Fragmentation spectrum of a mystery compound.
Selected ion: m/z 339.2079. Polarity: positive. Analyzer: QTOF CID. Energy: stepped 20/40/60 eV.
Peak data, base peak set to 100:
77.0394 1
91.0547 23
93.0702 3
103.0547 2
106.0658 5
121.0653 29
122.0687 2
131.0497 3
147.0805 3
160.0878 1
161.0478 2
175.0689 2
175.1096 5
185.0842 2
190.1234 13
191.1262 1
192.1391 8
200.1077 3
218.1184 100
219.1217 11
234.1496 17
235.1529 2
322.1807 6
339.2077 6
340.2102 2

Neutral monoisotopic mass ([M+H]+): 339.2079 - 1.0073 = 338.2006 Da
Searched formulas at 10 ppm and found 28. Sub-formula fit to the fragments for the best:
C18H27FN2O3 +0.2 ppm, 84%
C21H26N2O2 +3.5 ppm, 88%
C11H24F2N8O2 +4.7 ppm, 64%
C18H30N2O2S -6.4 ppm, 84%
C21H26N2O2 explains the most fragment signal, so it is taken as the formula (+3.5 ppm, 10 rings plus double bonds).
Explained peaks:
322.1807 C21H24NO2+, loss of ammonia (H3N)
234.1496 C14H20NO2+, loss of C7H7N
218.1184 C13H16NO2+, loss of C8H11N
192.1391 C12H18NO+, loss of C9H9NO
190.1234 C12H16NO+, loss of C9H11NO
121.0653 C8H9O+, loss of C13H18N2O
91.0547 C7H7+, loss of C14H20N2O2; benzyl/tropylium
Likely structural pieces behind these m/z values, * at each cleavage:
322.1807 *C(CC(=O)N1CCCC1Cc1ccccc1OC)c1ccccc1
234.1496 *CC(=O)N1CCCC1Cc1ccccc1OC
218.1184 *C(=O)N1CCCC1Cc1ccccc1OC
192.1391 *N1CCCC1Cc1ccccc1OC
The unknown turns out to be 3-amino-1-{2-[(2-methoxyphenyl)methyl]pyrrolidin-1-yl}-3-phenylpropan-1-one; its formula is C21H26N2O2 and its SMILES is COc1ccccc1CC1CCCN1C(=O)CC(N)c1ccccc1.
